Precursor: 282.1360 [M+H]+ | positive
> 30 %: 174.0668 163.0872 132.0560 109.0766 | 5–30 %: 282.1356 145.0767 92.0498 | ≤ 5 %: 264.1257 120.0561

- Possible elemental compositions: C11H23NO5S (-3.5 ppm), C15H15N5O (+3.8 ppm), C9H17F2N5O3 (-4.3 ppm); 19 CHNOPSFCl formulas within 10 ppm
- Formula: C15H15N5O
- Can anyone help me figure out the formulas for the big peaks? 174.0668 C9H8N3O+; 163.0872 C9H11N2O+; 145.0767 C9H9N2+; 132.0560 C7H6N3+; 109.0766 C6H9N2+
- Tentative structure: N#Cc1ccc(NCCC(=O)NCc2ccccn2)nc1
- Any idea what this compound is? 3-[(5-cyanopyridin-2-yl)amino]-N-[(pyridin-2-yl)methyl]propanamide
- MS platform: Bruker timsTOF Pro 2
- CE: 20 eV
- Collision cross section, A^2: 170.3
